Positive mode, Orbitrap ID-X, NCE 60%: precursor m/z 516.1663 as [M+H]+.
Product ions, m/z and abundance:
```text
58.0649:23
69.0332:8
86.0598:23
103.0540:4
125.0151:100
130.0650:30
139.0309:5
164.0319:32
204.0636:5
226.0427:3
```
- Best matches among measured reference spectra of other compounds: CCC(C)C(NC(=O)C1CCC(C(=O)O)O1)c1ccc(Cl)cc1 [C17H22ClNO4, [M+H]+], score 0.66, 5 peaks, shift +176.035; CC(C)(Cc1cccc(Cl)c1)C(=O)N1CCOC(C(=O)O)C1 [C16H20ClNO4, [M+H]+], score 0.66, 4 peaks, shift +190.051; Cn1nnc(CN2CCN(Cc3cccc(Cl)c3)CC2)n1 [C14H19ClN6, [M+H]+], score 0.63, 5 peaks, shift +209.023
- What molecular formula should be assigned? C27H25ClF3N3O2
- PRECURSOR_FORMULA: C27H26ClF3N3O2+
- Any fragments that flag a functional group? 125.0151 = chlorobenzyl
- Class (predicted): Phenylpropanoids and polyketides / Stilbenes
- What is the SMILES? CC(NC(=O)C(C)(C)Oc1ccc(C(F)(F)F)cn1)C(Cc1ccc(Cl)cc1)c1cccc(C#N)c1
